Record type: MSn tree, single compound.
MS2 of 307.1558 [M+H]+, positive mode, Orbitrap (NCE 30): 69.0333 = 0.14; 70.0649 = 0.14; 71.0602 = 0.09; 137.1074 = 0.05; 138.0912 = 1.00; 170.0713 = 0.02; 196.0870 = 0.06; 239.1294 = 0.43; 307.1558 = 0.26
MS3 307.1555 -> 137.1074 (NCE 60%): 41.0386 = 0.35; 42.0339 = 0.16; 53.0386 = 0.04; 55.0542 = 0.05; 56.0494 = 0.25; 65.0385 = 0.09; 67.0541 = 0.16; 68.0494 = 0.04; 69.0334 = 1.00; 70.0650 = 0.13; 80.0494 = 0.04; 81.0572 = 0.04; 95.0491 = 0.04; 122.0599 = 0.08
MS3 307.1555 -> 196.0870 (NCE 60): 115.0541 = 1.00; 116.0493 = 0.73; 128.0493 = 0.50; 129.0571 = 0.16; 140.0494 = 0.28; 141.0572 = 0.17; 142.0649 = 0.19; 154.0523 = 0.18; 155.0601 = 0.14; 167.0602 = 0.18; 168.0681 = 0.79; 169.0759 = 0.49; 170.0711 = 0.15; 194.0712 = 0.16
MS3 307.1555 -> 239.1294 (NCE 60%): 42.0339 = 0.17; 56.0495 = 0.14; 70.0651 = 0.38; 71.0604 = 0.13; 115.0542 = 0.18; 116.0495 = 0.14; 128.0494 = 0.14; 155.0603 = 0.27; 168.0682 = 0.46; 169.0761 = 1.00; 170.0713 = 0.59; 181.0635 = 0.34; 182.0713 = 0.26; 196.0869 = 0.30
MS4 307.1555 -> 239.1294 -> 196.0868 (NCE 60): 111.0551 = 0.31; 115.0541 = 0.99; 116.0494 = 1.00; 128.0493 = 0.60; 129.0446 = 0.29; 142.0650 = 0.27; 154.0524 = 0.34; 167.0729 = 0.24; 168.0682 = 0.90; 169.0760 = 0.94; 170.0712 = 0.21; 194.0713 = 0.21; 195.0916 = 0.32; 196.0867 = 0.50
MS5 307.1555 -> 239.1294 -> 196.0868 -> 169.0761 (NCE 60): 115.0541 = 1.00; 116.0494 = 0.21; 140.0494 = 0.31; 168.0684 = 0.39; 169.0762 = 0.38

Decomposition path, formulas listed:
C18H19N4O+ -(C10H6N2O)-> C8H13N2+
C18H19N4O+ -(C6H9NO)-> C12H10N3+
C18H19N4O+ -(C4H4O)-> C14H15N4+ -(C2H5N)-> C12H10N3+ -(CHN)-> C11H9N2+
Q: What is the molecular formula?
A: C18H18N4O
Q: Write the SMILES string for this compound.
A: N#Cc1cnc2ccccc2c1N1CCN(C(=O)C2CC2)CC1
